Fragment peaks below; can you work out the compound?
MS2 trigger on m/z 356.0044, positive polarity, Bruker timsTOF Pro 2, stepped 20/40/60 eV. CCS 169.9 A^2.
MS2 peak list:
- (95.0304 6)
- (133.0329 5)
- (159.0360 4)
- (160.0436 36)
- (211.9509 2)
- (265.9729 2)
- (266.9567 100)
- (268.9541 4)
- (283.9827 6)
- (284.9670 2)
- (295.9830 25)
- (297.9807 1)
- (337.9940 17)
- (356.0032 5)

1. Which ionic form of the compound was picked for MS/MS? [M+H]+
2. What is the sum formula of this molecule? C13H11BrFN3O3
3. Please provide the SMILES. O=C(NCCC(=O)O)c1nn(-c2ccc(F)cc2)cc1Br
4. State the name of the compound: 3-{[4-bromo-1-(4-fluorophenyl)-1H-pyrazol-3-yl]formamido}propanoic acid
